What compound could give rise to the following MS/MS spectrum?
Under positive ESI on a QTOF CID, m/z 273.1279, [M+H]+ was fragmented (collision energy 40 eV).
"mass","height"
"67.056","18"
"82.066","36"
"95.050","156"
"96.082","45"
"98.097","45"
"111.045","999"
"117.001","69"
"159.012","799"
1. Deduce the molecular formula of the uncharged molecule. C12H20N2O3S
2. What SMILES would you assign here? Cc1cc(S(=O)(=O)N2CCC(N)CC2C)c(C)o1
